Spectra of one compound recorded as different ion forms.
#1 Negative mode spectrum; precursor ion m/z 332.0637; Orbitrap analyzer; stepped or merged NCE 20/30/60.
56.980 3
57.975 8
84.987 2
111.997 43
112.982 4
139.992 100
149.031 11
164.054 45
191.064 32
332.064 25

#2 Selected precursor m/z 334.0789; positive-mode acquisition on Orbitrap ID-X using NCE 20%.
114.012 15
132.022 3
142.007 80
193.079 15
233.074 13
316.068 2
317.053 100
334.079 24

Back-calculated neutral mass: 333.0710 from 332.0637 as [M-H]-, 333.0716 from 334.0789 as [M+H]+.
1. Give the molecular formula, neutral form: C14H15N5OS2
2. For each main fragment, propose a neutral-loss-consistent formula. from the [M-H]- precursor, 191.064 C10H11N2S-; 164.054 C9H10NS-; 149.031 C8H7NS-; 139.992 C4H2N3OS-; 111.997 C3H2N3S-
3. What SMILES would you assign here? CC1CCc2c(sc(NC(=O)CSc3ncn[nH]3)c2C#N)C1
4. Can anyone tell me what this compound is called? N-(3-cyano-6-methyl-4,5,6,7-tetrahydro-1-benzothiophen-2-yl)-2-(4H-1,2,4-triazol-3-ylsulfanyl)acetamide
